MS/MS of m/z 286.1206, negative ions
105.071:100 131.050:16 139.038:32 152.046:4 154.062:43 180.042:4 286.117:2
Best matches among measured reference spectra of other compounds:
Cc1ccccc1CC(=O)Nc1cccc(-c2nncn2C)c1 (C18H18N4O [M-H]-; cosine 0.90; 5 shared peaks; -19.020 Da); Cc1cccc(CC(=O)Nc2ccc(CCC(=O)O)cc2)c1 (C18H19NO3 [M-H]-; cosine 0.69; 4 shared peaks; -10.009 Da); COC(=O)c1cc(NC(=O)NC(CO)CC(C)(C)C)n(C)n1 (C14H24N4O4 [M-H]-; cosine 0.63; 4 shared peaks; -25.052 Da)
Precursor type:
[M-H]-
Candidate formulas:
C8H17N9OS (+0.7 ppm), C7H19ClFN7O2 (+2.1 ppm), C13H22NO4P (-2.7 ppm), C15H17N3O3 (+3.1 ppm); 27 CHNOPSFCl formulas within 10 ppm
Top-ranked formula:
C15H17N3O3
Determine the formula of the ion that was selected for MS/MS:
C15H16N3O3-
Which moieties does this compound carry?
ester, amide, methoxy, benzene ring, pyrazole
Compound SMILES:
COC(=O)c1cc(NC(=O)Cc2ccccc2C)n(C)n1
Which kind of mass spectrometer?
Bruker timsTOF Pro 2
Energy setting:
40 eV
Collision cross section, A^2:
173.7
